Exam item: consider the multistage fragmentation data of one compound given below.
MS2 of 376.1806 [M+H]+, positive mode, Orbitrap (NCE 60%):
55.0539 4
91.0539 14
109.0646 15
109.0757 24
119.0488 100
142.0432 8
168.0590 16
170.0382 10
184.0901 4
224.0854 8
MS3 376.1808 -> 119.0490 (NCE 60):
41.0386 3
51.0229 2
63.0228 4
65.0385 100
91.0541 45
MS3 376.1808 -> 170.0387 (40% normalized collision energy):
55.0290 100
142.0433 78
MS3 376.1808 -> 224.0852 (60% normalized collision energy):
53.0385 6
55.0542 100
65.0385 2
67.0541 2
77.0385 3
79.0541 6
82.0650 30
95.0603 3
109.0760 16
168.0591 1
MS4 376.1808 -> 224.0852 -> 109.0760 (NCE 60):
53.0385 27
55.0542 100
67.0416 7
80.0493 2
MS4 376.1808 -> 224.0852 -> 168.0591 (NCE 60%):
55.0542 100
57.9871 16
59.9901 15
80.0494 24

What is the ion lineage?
C18H26N5O2S+ -(C10H19N5OS)-> C8H7O+
C18H26N5O2S+ -(C12H18N2O)-> C6H8N3OS+
C18H26N5O2S+ -(C8H12N2O)-> C10H14N3OS+
Formula: C18H25N5O2S
Smiles: CCn1c(SCC(N)=O)nnc1C(NC(=O)c1cccc(C)c1)C(C)C
Name: N-(1-{5-[(2-amino-2-oxoethyl)sulfanyl]-4-ethyl-4H-1,2,4-triazol-3-yl}-2-methylpropyl)-3-methylbenzamide
